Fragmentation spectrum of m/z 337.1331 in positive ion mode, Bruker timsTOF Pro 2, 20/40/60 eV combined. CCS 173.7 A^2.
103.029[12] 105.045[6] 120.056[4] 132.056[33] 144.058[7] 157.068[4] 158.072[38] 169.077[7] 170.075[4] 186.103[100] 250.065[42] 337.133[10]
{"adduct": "[M+H]+", "neutral_mass": "336.1256", "formula": "C15H20N4O3S", "fragments": "250.065 C11H12N3O2S+, 186.103 C11H12N3+, 169.077 C11H9N2+, 158.072 C9H8N3+, 132.056 C7H6N3+, 120.056 C6H6N3+, 105.045 C6H5N2+, 103.029 C6H3N2+", "smiles": "N#Cc1cccnc1N1CCCC(S(=O)(=O)N2CCOCC2)C1"}
